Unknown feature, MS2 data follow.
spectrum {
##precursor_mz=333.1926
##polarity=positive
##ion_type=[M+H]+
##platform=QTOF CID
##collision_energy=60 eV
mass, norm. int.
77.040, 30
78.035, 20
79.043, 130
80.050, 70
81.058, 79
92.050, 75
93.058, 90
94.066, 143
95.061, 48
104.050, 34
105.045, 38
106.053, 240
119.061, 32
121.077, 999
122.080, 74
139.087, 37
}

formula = C17H24N4O3
rdbe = 8
groups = amide; pyridine; pyrrolidine
smiles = CN(C)c1ccnc(C(=O)N2CC3COCCC3(C(=O)NC)C2)c1
name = (3aR,7aR)-2-[4-(dimethylamino)pyridine-2-carbonyl]-N-methyl-octahydropyrano[3,4-c]pyrrole-7a-carboxamide
